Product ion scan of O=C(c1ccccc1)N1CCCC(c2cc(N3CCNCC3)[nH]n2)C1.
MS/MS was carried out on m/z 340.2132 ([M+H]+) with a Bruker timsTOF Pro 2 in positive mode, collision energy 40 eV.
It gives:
{105.0344, 100};{340.2142, 30};{219.1610, 15};{77.0398, 15};{234.1724, 10};{176.1189, 8};{297.1717, 4};{205.1457, 4};{191.1306, 3};{217.1452, 2}
